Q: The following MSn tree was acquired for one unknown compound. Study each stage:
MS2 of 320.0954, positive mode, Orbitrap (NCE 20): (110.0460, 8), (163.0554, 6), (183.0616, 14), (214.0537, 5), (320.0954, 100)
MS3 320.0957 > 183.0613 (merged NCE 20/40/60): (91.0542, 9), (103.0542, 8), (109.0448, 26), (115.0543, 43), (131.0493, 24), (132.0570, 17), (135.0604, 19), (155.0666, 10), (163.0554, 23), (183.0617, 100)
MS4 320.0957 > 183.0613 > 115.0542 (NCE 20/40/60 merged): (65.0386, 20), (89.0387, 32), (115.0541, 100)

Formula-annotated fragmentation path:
C14H12F2N5O2+ -(C4H3N5O)-> C10H9F2O+ -(CH2F2O)-> C9H7+
{"adduct": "[M+H]+", "formula": "C14H11F2N5O2", "smiles": "FC(F)C1Oc2ccccc2CC1c1nc(-c2ncn[nH]2)no1"}
